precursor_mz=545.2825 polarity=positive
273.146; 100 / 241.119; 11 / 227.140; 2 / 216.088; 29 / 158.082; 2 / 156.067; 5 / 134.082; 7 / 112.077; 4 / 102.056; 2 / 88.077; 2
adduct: [2M+H]+
formula: C12H20N2O5
fragments: 273.146 C12H21N2O5+; 241.119 C11H17N2O4+; 216.088 C9H14NO5+
smiles: CCN1CC(C(=O)N(CCOC)CC(=O)O)CC1=O
name: 2-[1-(1-ethyl-5-oxopyrrolidin-3-yl)-N-(2-methoxyethyl)formamido]acetic acid
instrument: Bruker timsTOF Pro 2
collision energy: 20/40/60 eV combined
ccs: 221.2
